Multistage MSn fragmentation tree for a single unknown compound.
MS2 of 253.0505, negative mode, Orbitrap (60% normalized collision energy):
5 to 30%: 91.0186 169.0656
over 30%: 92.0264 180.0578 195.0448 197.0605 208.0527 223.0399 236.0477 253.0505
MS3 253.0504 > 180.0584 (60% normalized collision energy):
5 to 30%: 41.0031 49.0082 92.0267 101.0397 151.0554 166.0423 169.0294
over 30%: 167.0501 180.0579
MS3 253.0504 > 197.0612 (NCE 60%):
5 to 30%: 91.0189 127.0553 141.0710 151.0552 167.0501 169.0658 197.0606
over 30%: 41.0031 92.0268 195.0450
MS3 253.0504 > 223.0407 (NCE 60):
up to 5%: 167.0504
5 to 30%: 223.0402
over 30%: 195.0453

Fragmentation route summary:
C15H9O4- -(C2O2)-> C13H9O2-
C15H9O4- -(CH2O)-> C14H7O3-
adduct	[M-H]-
formula	C15H10O4
class	Flavonoids
smiles	O=c1c(O)c(-c2ccccc2)oc2cc(O)ccc12
name	3,7-dihydroxyflavone
